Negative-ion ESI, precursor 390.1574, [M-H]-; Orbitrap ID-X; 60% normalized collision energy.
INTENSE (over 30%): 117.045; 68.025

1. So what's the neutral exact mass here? 391.1644
2. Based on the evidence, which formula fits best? C21H21N5O3
3. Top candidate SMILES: Cc1c(NC(=O)c2ccc(-n3cnnc3)cc2)cccc1C(=O)N1CCOCC1
